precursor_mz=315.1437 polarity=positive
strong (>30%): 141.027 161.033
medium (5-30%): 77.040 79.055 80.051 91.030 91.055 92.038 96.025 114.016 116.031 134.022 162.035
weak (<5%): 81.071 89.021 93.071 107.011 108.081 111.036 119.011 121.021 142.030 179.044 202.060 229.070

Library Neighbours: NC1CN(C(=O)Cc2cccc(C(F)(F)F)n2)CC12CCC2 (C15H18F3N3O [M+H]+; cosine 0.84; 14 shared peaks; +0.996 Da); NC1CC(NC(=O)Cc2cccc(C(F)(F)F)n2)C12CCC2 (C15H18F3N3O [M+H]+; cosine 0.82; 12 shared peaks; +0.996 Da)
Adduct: [M+H]+
Formula: C14H17F3N4O
Smiles: Cc1cc(C(F)(F)F)nc(C(=O)N2CC(N)C3(CCC3)C2)n1
Name: 6-[4-methyl-6-(trifluoromethyl)pyrimidine-2-carbonyl]-6-azaspiro[3.4]octan-8-amine
Instrument: Bruker timsTOF Pro 2
Collision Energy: 60 eV
Ccs: 168.7
